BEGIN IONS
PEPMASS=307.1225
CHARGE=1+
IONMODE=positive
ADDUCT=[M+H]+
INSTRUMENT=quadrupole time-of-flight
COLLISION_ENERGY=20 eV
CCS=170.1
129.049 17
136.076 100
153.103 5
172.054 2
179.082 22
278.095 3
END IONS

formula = C14H18N4O2S
smiles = Cc1cc(C)c(CNC(=O)NCc2cnc(C)s2)c(=O)[nH]1
